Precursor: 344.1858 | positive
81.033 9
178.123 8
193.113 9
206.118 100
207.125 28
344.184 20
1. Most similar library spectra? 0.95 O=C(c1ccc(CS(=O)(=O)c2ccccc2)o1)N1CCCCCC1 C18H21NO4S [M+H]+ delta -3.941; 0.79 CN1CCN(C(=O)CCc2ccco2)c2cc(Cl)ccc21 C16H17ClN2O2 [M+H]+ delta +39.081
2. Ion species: [M+H]+
3. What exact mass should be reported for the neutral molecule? 343.1784
4. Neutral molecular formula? C20H25NO4
5. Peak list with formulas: 207.125 C12H17NO2+; 206.118 C12H16NO2+; 178.123 C11H16NO+; 81.033 C5H5O+
6. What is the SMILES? CCOc1ccc(OCc2ccc(C(=O)N3CCC(C)CC3)o2)cc1
7. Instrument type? Orbitrap ID-X
8. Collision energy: NCE 20
